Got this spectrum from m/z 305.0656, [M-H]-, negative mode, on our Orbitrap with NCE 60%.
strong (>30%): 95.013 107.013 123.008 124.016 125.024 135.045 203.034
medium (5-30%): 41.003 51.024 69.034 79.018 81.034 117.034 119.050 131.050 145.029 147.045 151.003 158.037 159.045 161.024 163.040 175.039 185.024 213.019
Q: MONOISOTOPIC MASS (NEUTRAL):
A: 306.0740
Q: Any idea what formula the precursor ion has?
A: C15H13O7-
Q: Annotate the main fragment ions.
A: 203.034 C11H7O4-; 147.045 C9H7O2-; 135.045 C8H7O2-; 125.024 C6H5O3-; 124.016 C6H4O3-; 123.008 C6H3O3-; 107.013 C6H3O2-; 95.013 C5H3O2-
Q: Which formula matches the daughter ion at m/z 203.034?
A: C11H7O4-
Q: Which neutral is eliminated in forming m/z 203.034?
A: C4H6O3
Q: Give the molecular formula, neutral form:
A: C15H14O7
Q: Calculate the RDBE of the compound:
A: 9
Q: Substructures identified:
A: ester, ketone, phenol, benzene ring, furan
Q: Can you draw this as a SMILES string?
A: CCOC(=O)c1ccc(CC(=O)c2ccc(O)c(O)c2O)o1
